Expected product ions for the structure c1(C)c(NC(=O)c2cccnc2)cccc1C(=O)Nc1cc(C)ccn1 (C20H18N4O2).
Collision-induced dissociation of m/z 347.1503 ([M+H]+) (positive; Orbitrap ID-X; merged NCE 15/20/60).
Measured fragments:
79.054;6
106.029;39
110.060;17
160.039;8
211.086;18
239.081;31
329.139;13
347.150;100
